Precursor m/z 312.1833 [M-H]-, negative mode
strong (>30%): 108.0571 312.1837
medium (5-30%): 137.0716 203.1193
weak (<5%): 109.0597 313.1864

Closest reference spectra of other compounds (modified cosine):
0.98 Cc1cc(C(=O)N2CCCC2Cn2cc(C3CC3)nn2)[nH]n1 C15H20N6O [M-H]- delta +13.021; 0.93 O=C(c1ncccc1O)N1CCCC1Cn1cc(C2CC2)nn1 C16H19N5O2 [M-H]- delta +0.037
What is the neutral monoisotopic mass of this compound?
313.1903
Possible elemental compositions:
C17H23N5O (+1.0 ppm), C15H28N3O2P (-4.3 ppm), C10H28N5O4P (+8.6 ppm), C17H28FNOS (+9.6 ppm), C14H27N5OS (-9.8 ppm); 18 CHNOPSFCl formulas within 10 ppm
What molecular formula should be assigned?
C17H23N5O
What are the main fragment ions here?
203.1193 C12H15N2O-, 137.0716 C7H9N2O-, 108.0571 C5H6N3-
Report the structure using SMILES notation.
Cc1cc(C)c(C(=O)N2CCCC2Cn2cc(C3CC3)nn2)[nH]1
Instrument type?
Bruker timsTOF Pro 2
Which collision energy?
20 eV
Collision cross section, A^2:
178.7
